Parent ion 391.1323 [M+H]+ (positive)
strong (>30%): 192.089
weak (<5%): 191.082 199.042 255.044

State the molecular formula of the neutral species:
C19H22N2O5S
Annotate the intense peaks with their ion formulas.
192.089 C10H12N2O2+
Candidate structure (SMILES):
O=S(=O)(Nc1ccc2c(c1)C(=O)N(C)CCO2)c1cc(C)c(C)cc1OC
Instrument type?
Orbitrap ID-X
CE:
30% (normalized)
